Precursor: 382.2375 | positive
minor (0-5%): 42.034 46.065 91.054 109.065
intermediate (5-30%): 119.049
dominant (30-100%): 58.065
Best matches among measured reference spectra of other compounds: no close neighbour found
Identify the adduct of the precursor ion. [M+H]+
Molecular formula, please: C24H31NO3
Q: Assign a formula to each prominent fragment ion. 119.049 C8H7O+, 58.065 C3H8N+
Chemical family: Depsides and depsidones
Candidate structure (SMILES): Cc1ccc(C(=O)Oc2ccc(C(CN(C)C)C3(O)CCCCC3)cc2)cc1
Substance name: Ansofaxine
Which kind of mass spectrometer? Orbitrap ID-X
Which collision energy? NCE 60%
